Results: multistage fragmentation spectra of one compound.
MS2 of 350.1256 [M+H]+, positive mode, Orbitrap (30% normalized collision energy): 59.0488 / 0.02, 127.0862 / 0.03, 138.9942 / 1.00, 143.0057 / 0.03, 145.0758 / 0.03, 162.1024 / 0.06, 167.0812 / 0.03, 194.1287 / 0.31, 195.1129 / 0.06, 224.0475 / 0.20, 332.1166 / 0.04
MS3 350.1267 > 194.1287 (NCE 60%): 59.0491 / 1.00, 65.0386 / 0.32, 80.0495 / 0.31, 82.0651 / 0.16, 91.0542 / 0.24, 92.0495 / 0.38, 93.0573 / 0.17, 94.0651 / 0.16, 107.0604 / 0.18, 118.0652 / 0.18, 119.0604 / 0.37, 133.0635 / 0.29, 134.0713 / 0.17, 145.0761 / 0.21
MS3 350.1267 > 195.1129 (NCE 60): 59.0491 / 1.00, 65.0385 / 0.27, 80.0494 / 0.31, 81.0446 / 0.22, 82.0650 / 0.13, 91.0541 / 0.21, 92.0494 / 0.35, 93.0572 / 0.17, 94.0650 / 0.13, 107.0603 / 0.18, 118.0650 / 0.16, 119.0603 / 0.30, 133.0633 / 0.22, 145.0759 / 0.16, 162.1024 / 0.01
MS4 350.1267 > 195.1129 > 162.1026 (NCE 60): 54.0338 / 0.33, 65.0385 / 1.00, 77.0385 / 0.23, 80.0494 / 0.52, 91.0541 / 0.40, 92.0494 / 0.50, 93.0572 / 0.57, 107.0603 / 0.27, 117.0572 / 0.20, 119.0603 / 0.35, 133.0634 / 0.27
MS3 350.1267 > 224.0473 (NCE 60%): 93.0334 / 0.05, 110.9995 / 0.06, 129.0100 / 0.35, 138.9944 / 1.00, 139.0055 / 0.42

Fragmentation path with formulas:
C17H21ClN3O3+ -(C7H5ClO2)-> C10H16N3O+
C17H21ClN3O3+ -(C7H6ClNO)-> C10H15N2O2+
C17H21ClN3O3+ -(C6H10N2O)-> C11H11ClNO2+
Question: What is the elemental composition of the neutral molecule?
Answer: C17H20ClN3O3
Question: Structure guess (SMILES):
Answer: COCCn1cc(C2OCCC2NC(=O)c2ccc(Cl)cc2)cn1
